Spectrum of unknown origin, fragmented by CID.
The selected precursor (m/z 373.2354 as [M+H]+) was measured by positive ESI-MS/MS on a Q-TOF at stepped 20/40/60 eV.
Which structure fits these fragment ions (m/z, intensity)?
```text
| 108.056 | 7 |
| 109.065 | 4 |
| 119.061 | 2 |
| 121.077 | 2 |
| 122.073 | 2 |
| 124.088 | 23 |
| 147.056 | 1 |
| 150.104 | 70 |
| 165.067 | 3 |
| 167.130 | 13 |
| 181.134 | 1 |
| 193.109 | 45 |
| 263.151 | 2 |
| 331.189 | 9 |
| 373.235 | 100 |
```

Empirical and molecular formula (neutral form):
C19H28N6O2
Predicted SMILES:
CC(NC(=O)C1CCOC1c1ccnn1C(C)C)c1nnc2n1CCCC2
